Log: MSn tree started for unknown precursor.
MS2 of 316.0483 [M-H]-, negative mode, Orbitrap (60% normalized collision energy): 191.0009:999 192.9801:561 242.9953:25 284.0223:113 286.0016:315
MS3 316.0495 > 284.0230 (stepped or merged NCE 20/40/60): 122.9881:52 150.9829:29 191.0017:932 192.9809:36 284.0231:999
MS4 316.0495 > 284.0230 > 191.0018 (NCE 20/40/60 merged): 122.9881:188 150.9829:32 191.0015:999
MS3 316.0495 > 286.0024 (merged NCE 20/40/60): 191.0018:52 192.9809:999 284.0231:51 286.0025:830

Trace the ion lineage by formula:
C15H11ClN3O3- -(CH4O)-> C14H7ClN3O2-
C15H11ClN3O3- -(C2H6)-> C13H5ClN3O3-
FORMULA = C15H12ClN3O3
SMILES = COc1c(Cl)cc(-c2nc3ncccc3o2)cc1NC(C)=O
